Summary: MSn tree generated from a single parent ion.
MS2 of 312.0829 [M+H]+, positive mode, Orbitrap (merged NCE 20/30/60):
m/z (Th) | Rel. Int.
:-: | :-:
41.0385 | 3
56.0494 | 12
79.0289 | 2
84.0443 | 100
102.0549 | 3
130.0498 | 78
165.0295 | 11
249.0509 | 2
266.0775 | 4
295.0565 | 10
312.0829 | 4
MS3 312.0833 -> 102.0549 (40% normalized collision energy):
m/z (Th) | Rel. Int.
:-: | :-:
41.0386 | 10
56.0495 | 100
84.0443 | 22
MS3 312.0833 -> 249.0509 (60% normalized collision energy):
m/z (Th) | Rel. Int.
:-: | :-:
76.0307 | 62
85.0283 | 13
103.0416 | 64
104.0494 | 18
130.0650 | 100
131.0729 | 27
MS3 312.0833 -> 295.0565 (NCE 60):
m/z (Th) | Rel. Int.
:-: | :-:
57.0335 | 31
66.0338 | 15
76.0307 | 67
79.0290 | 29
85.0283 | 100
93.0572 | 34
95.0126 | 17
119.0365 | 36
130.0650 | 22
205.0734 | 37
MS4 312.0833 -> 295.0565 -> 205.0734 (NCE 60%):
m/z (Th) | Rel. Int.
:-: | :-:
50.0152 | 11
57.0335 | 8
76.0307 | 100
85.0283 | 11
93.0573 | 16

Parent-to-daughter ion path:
C12H14N3O7+ -(C8H6N2O5)-> C4H8NO2+
C12H14N3O7+ -(CH5NO2)-> C11H9N2O5+
C12H14N3O7+ -(H3N)-> C12H11N2O7+ -(CNO4)-> C11H11NO3+
What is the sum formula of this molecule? C12H13N3O7. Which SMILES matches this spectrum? C(CC(N)C(=O)O)C(=O)Nc1ccc([N+](=O)[O-])c(C(=O)O)c1.
